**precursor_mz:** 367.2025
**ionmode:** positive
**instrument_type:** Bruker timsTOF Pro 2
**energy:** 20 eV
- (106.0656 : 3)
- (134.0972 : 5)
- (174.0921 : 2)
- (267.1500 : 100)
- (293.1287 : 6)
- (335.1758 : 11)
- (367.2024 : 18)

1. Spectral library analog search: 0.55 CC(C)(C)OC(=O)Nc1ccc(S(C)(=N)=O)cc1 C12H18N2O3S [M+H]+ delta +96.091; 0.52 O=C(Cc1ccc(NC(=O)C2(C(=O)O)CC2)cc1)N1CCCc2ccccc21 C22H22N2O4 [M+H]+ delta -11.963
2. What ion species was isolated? [M+H]+
3. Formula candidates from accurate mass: C22H26N2O3 (+2.4 ppm), C17H32F2N2S2 (-6.2 ppm), C19H28ClFN4 (-9.4 ppm); 50 CHNOPSFCl formulas within 10 ppm
4. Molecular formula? C22H26N2O3
5. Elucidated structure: COC(C)CC(=O)Nc1ccc(CC(=O)N2CCCc3ccccc32)cc1
